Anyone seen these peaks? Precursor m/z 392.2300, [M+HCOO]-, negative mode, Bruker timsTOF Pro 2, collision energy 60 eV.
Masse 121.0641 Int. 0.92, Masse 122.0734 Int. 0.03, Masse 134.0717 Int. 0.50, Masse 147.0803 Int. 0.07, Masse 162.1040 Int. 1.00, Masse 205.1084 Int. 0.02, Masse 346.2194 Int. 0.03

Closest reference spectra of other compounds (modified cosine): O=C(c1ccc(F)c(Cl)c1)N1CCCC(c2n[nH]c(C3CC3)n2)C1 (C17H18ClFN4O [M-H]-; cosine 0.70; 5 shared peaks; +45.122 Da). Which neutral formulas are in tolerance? C18H37NOS2 (+0.4 ppm), C18H29N5O2 (-0.9 ppm), C16H34N3O3P (-5.7 ppm), C16H28F3N5 (+6.1 ppm); 10 CHNOPSFCl formulas within 10 ppm. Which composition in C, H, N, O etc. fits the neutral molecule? C18H29N5O2. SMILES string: CC(C)(CN1CCOCC1)NC(=O)C1CCc2nnc(C3CC3)n2C1.
